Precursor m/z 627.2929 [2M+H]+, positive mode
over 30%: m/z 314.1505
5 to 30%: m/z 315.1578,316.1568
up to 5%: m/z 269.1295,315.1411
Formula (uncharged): C17H19N3O3
SMILES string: Cc1ccnc2ccc(C(=O)NC3(C(N)=O)CCOCC3)cc12
Identify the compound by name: N-(4-carbamoyloxan-4-yl)-4-methylquinoline-6-carboxamide
Instrument: Bruker timsTOF Pro 2
CE: 20 eV
CCS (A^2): 239.8
